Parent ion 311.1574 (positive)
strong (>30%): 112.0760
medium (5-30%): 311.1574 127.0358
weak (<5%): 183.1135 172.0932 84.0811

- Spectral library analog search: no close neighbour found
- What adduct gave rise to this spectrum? [M+H]+
- Give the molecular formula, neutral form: C16H20F2N2O2
- Product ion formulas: 172.0932 C9H12F2N+, 127.0358 C7H5F2+, 112.0760 C6H10NO+
- Sum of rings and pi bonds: 7
- What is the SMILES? CCN(Cc1ccc(F)cc1F)C(=O)C1CCCC(=O)N1C
- Which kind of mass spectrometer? Bruker timsTOF Pro 2
- Energy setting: 20 eV
- Collision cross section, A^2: 169.4
